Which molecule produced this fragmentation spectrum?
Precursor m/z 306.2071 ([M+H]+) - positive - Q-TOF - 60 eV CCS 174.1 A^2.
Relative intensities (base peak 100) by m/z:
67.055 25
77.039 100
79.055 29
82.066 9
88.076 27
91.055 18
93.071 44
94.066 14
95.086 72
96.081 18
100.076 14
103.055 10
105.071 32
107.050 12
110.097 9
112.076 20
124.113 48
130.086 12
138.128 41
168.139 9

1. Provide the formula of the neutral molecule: C18H27NO3
2. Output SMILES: OC(COc1ccccc1)CN1CCOC2(CCCCC2)C1
